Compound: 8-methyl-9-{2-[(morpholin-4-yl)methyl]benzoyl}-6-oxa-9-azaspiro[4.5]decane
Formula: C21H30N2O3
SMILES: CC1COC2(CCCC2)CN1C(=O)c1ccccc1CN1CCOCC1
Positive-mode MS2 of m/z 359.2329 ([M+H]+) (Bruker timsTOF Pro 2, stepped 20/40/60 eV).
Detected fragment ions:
81.071|3, 85.053|3, 91.055|21, 116.050|5, 119.050|29,
132.045|6, 134.061|18, 146.061|10, 160.076|8, 174.092|8,
186.092|3, 204.103|100, 272.165|35, 359.234|93
